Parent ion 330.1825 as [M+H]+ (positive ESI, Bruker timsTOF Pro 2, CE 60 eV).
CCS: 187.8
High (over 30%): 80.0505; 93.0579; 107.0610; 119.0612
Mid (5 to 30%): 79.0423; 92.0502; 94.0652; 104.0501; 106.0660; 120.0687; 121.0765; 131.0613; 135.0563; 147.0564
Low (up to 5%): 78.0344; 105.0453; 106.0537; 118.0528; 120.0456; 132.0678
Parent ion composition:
C18H24N3O3+
m/z 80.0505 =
C5H6N+
Provide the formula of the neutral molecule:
C18H23N3O3
Calc. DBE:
9
What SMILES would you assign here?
COc1cc(C(=O)N(Cc2ccncc2)CC2CCCCC2)on1
